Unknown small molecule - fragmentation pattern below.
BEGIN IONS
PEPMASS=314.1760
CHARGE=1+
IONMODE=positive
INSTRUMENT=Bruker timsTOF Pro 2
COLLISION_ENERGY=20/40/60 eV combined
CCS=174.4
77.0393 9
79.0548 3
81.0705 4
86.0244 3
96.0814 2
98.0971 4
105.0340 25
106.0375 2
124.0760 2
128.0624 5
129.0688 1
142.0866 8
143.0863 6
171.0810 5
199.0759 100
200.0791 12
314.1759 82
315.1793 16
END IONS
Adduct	[M+H]+
Formula	C19H23NO3
Smiles	Cc1oc(-c2ccccc2)c(C(=O)N2CC(O)C(C)(C)C2)c1C
Name	1-(4,5-dimethyl-2-phenylfuran-3-carbonyl)-4,4-dimethylpyrrolidin-3-ol
